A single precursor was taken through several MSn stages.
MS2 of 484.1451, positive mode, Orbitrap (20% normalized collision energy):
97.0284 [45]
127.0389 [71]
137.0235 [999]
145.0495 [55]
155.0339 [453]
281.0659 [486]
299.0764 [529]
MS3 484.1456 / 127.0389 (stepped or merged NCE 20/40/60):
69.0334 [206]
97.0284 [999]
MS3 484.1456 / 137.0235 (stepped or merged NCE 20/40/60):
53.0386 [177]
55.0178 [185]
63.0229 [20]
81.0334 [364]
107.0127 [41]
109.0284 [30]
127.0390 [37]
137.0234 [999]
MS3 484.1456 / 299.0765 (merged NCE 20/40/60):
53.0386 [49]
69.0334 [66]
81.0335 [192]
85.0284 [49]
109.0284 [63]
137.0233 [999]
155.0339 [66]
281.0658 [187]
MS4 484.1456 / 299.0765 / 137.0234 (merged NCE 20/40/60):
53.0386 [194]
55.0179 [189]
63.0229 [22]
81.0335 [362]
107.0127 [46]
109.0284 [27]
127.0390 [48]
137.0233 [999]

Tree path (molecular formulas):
C21H26NO12+, minus C15H19NO9 gives C6H7O3+
C21H26NO12+, minus C14H21NO9 gives C7H5O3+
C21H26NO12+, minus C8H11NO4 gives C13H15O8+, minus C6H10O5 gives C7H5O3+
Which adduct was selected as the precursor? [M+NH4]+. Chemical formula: C21H22O12. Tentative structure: COc1cc(C(=O)O)ccc1OC1OC(COC(=O)c2ccc(O)c(O)c2)C(O)C(O)C1O.
